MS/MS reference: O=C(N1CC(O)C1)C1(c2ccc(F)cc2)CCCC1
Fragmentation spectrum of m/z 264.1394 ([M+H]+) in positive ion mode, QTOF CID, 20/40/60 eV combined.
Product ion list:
- major [> 30 %]: 109.0452 [C7H6F+] 264.1400 [C15H19FNO2+]
- moderate [5–30 %]: 83.0294 100.0395 [C4H6NO2+] 163.0922 [C11H12F+]
- minor [≤ 5 %]: 102.0554 [C4H8NO2+] 123.0244 168.1020 [C9H14NO2+]
